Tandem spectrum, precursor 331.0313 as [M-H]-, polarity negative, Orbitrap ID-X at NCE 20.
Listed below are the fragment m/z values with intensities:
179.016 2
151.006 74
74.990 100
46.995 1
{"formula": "C16H13ClN2O2S", "smiles": "O=C(c1ccccc1)N1CC(O)N(c2ccc(Cl)cc2)C1=S"}
